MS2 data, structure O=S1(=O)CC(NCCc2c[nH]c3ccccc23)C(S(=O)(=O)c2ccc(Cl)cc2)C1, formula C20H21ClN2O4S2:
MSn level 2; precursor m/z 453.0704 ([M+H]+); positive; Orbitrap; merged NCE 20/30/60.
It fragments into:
strong (>30%): 144.080
medium (5-30%): 117.069 132.080
weak (<5%): 143.073
